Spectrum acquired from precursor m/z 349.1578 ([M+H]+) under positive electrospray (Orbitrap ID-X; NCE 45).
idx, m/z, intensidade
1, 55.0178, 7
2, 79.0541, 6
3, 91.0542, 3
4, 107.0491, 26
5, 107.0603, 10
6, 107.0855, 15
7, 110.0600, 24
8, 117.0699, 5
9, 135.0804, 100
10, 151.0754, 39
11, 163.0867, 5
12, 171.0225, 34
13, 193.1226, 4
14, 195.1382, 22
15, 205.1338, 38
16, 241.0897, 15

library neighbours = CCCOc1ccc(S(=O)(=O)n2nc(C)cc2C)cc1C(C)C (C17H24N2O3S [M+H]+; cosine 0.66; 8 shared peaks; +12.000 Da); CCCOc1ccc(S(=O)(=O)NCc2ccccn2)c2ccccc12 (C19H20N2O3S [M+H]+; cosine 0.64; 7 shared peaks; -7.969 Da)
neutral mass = 348.1508
candidate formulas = C18H24N2O3S (-0.7 ppm), C12H25N6O2PS (+2.3 ppm), C15H22F2N2O5 (+2.4 ppm), C26H20O (-2.6 ppm), C11H27ClFN4O3P (+3.4 ppm); 35 CHNOPSFCl formulas within 5 ppm
formula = C18H24N2O3S
diagnostic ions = 91.0542 = benzyl/tropylium
smiles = CCCOc1ccc(S(=O)(=O)NCc2ccccn2)cc1C(C)C
name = 3-isopropyl-4-propoxy-N-(2-pyridinylmethyl)benzenesulfonamide
